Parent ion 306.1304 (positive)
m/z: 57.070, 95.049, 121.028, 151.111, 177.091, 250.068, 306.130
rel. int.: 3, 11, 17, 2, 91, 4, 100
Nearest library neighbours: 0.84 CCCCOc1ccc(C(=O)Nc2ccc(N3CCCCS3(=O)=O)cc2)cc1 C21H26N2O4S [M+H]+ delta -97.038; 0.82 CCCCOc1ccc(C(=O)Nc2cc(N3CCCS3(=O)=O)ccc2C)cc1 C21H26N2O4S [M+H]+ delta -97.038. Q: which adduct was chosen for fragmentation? [M+H]+. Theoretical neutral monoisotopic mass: 305.1227. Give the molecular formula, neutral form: C17H17F2NO2. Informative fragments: 57.070 = butyl cation. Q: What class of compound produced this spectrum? Benzenoids > Benzene and substituted derivatives > Anilides. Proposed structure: CCCCOc1ccc(C(=O)Nc2ccc(F)cc2F)cc1. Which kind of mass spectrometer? Orbitrap ID-X. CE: NCE 20.
